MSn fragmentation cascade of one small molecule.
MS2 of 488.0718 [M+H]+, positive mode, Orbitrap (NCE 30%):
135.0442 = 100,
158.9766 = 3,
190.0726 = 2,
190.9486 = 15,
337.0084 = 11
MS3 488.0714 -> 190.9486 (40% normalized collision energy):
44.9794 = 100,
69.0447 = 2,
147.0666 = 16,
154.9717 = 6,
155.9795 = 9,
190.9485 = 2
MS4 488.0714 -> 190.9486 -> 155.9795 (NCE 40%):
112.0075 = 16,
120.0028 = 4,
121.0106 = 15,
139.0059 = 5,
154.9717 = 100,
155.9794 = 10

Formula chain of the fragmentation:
C22H20Cl2N5O2S+ -(C15H15N5O2)-> C7H5Cl2S+ -(Cl)-> C7H5ClS+
Q: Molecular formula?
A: C22H19Cl2N5O2S
Q: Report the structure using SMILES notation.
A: n1c(SCc2ccc(Cl)cc2Cl)ccc2nnc(CCNC(=O)c3ccc(OC)cc3)n12
